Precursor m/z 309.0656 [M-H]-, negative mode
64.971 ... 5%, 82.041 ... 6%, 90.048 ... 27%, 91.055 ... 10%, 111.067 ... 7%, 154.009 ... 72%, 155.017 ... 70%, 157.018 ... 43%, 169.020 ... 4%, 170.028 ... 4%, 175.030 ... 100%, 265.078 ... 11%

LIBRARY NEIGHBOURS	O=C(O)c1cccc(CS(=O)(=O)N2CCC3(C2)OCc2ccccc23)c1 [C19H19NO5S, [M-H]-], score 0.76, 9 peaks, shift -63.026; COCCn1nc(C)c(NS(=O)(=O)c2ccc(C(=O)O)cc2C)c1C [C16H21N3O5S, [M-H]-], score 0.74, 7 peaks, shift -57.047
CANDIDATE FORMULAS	C10H16F2N4OS2 (-1.6 ppm), C12H14N4O4S (-2.3 ppm), C12H20ClO5P (-2.6 ppm), C11H12FN6O2P (-4.7 ppm), C13H12F2N4OS (+9.3 ppm); 67 CHNOPSFCl formulas within 10 ppm
FORMULA	C12H14N4O4S
NEUTRAL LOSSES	CO2 (carbon dioxide) to 265.078
SMILES	Cc1cc(S(=O)(=O)NCc2nncn2C)ccc1C(=O)O
INSTRUMENT	Bruker timsTOF Pro 2
COLLISION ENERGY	40 eV
CCS	162.4
